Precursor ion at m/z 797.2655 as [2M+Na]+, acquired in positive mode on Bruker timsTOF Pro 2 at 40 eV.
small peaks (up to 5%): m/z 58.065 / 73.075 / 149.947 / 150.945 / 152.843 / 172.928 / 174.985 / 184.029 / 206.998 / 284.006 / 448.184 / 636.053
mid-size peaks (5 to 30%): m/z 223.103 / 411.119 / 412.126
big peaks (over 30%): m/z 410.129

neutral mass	387.1383
formula	C17H26ClN3O3S
groups	aniline nitrogen; sulfonamide; benzene ring; piperazine; aryl chloride
smiles	c1cc(C)c(N2CCN(S(=O)(=O)N(C)C3CCOCC3)CC2)c(Cl)c1
